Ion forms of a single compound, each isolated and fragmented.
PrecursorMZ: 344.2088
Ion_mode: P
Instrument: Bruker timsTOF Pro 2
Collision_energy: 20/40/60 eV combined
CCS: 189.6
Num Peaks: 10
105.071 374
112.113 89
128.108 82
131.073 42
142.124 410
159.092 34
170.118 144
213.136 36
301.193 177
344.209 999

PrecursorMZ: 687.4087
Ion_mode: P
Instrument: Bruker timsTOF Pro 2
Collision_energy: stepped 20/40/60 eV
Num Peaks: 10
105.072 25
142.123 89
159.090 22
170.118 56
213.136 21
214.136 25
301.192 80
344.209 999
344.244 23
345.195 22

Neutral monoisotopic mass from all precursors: 343.2015 from 344.2088 as [M+H]+, 343.2007 from 687.4087 as [2M+H]+.
1. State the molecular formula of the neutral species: C18H25N5O2
2. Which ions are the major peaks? from the [2M+H]+ precursor, 344.209 C18H26N5O2+; 170.118 C9H16NO2+; 142.123 C8H16NO+
3. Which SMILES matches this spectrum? O1C(C)CN(C(=O)Cn2nnc(Cc3ccc(C)cc3)n2)CC1(C)C
